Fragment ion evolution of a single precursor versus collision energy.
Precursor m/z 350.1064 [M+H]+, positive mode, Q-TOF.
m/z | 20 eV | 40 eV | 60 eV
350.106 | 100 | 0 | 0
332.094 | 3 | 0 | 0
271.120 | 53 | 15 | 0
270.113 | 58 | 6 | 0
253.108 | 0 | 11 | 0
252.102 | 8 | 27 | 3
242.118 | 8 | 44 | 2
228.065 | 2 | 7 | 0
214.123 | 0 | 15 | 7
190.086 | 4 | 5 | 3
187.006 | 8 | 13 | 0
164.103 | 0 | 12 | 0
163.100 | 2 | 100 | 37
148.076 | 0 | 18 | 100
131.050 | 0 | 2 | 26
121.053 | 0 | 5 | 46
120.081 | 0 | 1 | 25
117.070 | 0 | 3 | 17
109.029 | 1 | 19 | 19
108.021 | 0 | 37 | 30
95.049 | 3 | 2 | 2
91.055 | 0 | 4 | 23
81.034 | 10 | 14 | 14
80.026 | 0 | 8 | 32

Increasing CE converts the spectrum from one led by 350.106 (C17H20NO5S+) to one led by 148.076 (C9H10NO+).
{"fragments": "271.120 C16H17NO3+; 270.113 C16H16NO3+; 252.102 C16H14NO2+; 242.118 C15H16NO2+; 214.123 C14H16NO+; 187.006 C7H7O4S+; 163.100 C10H13NO+; 148.076 C9H10NO+", "formula": "C17H19NO5S", "name": "N-(2,2-dimethyl-2,3-dihydro-1-benzofuran-7-yl)-5-(methanesulfonylmethyl)furan-2-carboxamide", "smiles": "CC1(C)Cc2cccc(NC(=O)c3ccc(CS(C)(=O)=O)o3)c2O1"}
